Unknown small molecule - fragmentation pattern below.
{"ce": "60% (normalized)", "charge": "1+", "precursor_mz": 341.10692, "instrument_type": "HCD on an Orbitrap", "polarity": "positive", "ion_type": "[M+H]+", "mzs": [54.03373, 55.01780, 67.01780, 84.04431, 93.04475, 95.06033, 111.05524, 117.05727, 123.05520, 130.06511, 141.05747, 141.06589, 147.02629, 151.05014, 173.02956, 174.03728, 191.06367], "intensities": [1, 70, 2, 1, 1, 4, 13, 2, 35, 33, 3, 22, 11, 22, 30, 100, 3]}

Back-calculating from [M+H]+, 341.10692 - 1.0073 yields a neutral mass of 340.0996 Da.
Candidates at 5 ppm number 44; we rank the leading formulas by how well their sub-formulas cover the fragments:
C17H16N4O2S +0.7 ppm, 100%
C14H17FN4O3S -2.6 ppm, 100%
C15H21N2O3PS -4.1 ppm, 100%
C11H15F3N4O5 +0.6 ppm, 91%
Parsimony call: C17H16N4O2S (+0.7 ppm, RDBE 12) beats C14H17FN4O3S, which covers the fragments equally but needs more heteroatom kinds.
Breaking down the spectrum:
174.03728 C10H8NS+, loss of C7H9N3O2
173.02956 C10H7NS+, loss of C7H10N3O2
151.05014 C7H7N2O2+, loss of C10H10N2S
123.05520 C6H7N2O+, loss of C11H10N2OS
111.05524 C5H7N2O+, loss of C12H10N2OS
95.06033 C5H7N2+, loss of C12H10N2O2S
55.01780 C3H3O+, loss of C14H14N4OS
For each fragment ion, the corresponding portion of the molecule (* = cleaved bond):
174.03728 *Cc1cccnc1-c1cccs1
173.02956 *Cc1cccnc1-c1cccs1
151.05014 *C(=O)Cn1cnc(C)cc1=O
123.05520 *Cn1cnc(C)cc1=O
Formula C17H16N4O2S - structure Cc1cc(=O)n(CC(=O)NCc2cccnc2-c2cccs2)cn1.
